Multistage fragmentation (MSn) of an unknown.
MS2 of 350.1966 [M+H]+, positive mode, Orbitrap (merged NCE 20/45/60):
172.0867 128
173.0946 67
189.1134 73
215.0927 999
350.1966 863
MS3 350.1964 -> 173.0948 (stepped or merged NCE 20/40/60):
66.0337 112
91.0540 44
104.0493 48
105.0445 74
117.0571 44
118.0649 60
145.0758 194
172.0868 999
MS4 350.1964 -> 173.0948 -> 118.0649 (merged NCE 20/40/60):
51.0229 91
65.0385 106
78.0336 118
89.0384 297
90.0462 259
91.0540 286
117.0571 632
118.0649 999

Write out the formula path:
C20H24N5O+ -(C10H13N2O)-> C10H11N3+
- Top-ranked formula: C20H23N5O
- Write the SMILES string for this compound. Cn1nc(-c2cccnc2)cc1CNC(=O)NCCCc1ccccc1
